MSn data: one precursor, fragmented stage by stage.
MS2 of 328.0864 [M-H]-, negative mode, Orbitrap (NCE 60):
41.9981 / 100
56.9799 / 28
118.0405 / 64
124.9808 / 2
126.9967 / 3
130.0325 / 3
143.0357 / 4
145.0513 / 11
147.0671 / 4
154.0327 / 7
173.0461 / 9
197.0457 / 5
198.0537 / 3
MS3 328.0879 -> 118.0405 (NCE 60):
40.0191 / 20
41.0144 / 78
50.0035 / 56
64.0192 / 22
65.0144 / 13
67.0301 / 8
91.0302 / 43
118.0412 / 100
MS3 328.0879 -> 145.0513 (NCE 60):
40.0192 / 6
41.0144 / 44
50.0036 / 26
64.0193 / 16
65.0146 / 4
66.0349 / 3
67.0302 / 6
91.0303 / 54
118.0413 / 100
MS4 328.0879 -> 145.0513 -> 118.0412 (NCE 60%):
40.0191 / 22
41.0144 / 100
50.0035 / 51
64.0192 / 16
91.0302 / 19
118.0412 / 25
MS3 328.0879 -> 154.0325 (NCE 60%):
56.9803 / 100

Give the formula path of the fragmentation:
C15H14N5O2S- -(C9H10N2O2S)-> C6H4N3-
C15H14N5O2S- -(C8H9NO2S)-> C7H5N4- -(CHN)-> C6H4N3-
C15H14N5O2S- -(C8H6N4O)-> C7H8NOS-
FORMULA	C15H15N5O2S
SMILES	O=C(NCc1nc2ncccc2[nH]1)c1csc(C2CCCO2)n1
NAME	N-({3H-imidazo[4,5-b]pyridin-2-yl}methyl)-2-(oxolan-2-yl)-1,3-thiazole-4-carboxamide
